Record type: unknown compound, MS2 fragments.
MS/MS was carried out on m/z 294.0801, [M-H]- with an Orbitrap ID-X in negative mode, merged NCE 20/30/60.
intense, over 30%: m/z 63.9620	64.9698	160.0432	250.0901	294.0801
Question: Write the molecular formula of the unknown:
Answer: C14H17NO4S
Question: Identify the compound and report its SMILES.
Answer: Cc1ccc(S(=O)(=O)N2CC3CCC2C3)cc1C(=O)O
